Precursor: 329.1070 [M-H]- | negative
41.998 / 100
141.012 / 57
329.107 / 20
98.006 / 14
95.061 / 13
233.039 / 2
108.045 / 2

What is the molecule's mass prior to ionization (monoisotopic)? 330.1150
Formula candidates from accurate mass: C13H16F2N4O4 (+1.0 ppm), C16H18N4O2S (-2.3 ppm), C17H19N2O3P (+2.9 ppm), C17H24Cl2O2 (-3.2 ppm); 31 CHNOPSFCl formulas within 5 ppm
What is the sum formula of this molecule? C16H18N4O2S
Diagnostic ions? 41.998 = cyanate
Propose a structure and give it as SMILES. Cc1cc(C)n(C(CNC(=O)Nc2cccs2)c2ccco2)n1
Instrument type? Orbitrap ID-X
Energy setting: stepped or merged NCE 15/20/60
